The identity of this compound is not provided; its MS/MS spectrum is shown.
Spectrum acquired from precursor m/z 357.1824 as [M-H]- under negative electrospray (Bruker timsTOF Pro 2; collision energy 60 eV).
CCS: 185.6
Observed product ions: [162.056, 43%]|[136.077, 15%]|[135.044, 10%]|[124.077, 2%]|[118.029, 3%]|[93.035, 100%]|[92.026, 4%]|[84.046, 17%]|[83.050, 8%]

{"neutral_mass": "358.1893", "fragments": "162.056 C9H8NO2-, 136.077 C8H10NO-, 135.044 C8H7O2-, 118.029 C7H4NO-, 93.035 C6H5O-, 92.026 C6H4O-, 84.046 C4H6NO-, 83.050 C5H7O-", "formula": "C20H26N2O4", "smiles": "O=C(c1ccccc1O)N1CCN(C(=O)C2CC2)C2(CCOCC2)CC1"}
